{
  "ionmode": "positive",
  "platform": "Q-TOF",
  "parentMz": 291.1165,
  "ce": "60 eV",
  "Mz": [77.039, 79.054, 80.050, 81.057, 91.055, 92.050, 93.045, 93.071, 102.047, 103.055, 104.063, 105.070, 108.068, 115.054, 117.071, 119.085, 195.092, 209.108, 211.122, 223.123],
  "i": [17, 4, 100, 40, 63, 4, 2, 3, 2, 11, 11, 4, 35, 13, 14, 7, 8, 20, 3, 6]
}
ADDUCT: [M+H]+
NEUTRAL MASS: 290.1089
FORMULA: C15H18N2O2S
PRECURSOR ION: C15H19N2O2S+
DIAGNOSTIC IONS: 77.039 = phenyl
NAME: 2,4,5-trimethyl-N-(4-methylpyridin-2-yl)benzene-1-sulfonamide
SMILES: Cc1ccnc(NS(=O)(=O)c2cc(C)c(C)cc2C)c1
